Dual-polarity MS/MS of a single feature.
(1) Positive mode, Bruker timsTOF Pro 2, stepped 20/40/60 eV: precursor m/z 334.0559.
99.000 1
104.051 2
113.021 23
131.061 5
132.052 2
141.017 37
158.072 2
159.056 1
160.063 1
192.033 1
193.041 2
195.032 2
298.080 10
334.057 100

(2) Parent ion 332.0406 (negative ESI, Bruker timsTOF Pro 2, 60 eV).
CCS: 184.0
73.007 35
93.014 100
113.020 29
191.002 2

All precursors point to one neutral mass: 333.0486 from 334.0559 as [M+H]+, 333.0479 from 332.0406 as [M-H]-.
Q: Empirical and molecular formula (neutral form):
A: C16H10ClF2N3O
Q: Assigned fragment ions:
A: from the [M+H]+ precursor, 298.080 C16H10F2N3O+, 141.017 C7H3F2O+, 113.021 C6H3F2+
Q: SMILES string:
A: O=C(Nc1ccc(Cl)cc1-n1cccn1)c1cc(F)cc(F)c1
